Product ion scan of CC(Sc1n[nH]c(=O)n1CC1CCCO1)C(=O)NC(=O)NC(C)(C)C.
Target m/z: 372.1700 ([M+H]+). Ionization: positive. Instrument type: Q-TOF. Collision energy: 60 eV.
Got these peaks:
picco 83.050: 6 [C5H7O+]; picco 84.057: 9 [C3H6N3+]; picco 85.040: 21 [C3H5N2O+]; picco 85.065: 15 [C5H9O+]; picco 115.050: 11 [C4H7N2O2+]; picco 118.007: 22 [C2H4N3OS+];
picco 144.023: 100 [C4H6N3OS+]; picco 146.038: 12 [C4H8N3OS+]
